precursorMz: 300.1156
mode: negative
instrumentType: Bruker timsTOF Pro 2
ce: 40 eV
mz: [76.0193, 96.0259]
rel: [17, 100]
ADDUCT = [M-H]-
NEUTRAL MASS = 301.1227
FORMULA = C16H16FN3O2
FRAGMENTS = 96.0259 C5H3FN-; 76.0193 C5H2N-
SMILES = O=C(NC1CCCOC1c1ccncc1)c1ccncc1F
